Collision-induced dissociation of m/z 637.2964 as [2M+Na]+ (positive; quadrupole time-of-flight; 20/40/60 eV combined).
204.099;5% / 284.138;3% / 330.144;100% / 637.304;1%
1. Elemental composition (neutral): C15H21N3O4
2. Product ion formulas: 204.099 C10H15NNaO2+
3. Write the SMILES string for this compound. Cc1cc(NC(=O)CN2C(C(=O)O)CC3CCCCC32)no1
